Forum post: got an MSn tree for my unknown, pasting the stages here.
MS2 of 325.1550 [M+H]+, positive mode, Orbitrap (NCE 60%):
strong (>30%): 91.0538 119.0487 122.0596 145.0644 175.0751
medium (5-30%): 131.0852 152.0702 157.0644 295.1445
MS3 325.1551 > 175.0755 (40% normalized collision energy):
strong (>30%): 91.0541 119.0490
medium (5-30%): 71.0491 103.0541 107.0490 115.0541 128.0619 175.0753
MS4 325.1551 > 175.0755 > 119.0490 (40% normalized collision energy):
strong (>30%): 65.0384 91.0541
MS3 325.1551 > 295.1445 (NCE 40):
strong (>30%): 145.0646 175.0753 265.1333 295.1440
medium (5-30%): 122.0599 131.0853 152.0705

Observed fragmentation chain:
C19H21N2O3+ -(C8H10N2O)-> C11H11O2+ -(C3H4O)-> C8H7O+
C19H21N2O3+ -(CH2O)-> C18H19N2O2+
What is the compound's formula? C19H20N2O3. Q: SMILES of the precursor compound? O=C(Nc1cnc2c(c1)COCC2)c1cccc(C2CCOC2)c1.
